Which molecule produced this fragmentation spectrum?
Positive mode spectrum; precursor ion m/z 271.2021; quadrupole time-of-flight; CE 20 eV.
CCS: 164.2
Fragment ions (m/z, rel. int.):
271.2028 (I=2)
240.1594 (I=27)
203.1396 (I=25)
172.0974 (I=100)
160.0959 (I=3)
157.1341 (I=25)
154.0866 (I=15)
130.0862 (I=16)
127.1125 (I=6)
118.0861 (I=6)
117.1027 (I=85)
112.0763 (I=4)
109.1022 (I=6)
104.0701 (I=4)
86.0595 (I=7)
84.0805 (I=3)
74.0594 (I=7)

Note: [M+H]+ assumed; M = 271.2021 - 1.0073 = 270.1948 Da.
Searched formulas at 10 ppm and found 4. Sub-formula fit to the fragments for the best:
C14H26N2O3 +1.8 ppm, 100%
C12H23FN6 -7.4 ppm, 39%
C7H23FN8O2 +7.5 ppm, 72%
C14H26F4 -8.3 ppm, 0%
Discriminating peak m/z 127.1125: C14H26N2O3 explains as C8H15O+; C7H23FN8O2 has no candidate.
Best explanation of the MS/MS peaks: C14H26N2O3 (+1.8 ppm, RDBE 3).
How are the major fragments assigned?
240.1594 C13H22NO3+, loss of methylamine (CH5N)
203.1396 C9H19N2O3+, loss of C5H8
172.0974 C8H14NO3+, loss of C6H13N
157.1341 C8H17N2O+, loss of C6H10O2
117.1027 C5H13N2O+, loss of C9H14O2
Annotation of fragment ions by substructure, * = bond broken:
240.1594 *C(=O)CCN(C)C(=O)C(CC)OC1CCCC1
203.1396 *OC(CC)C(=O)N(C)CCC(=O)NC
172.0974 *OC(CC)C(=O)N(C)CCC(*)=O
117.1027 *N(C)CCC(=O)NC
The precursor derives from 2-(cyclopentyloxy)-N-methyl-N-[2-(methylcarbamoyl)ethyl]butanamide (C14H26N2O3), SMILES CCC(OC1CCCC1)C(=O)N(C)CCC(=O)NC.
